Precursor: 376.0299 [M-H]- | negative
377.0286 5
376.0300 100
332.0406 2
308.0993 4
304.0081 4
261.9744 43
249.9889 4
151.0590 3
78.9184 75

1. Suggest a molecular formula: C16H16BrN3O3
2. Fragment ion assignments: 304.0081 C13H11BrN3O-, 261.9744 C11H7BrN2O-, 78.9184 Br-
3. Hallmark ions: 78.9184 = bromide
4. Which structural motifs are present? carboxylic acid; amide; benzene ring; pyrrolidine; pyrazole; aryl bromide
5. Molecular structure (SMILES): Cc1cc(C(=O)N2CCCC2C(=O)O)nn1-c1ccc(Br)cc1
6. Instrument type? Bruker timsTOF Pro 2
7. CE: stepped 20/40/60 eV
8. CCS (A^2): 245.7
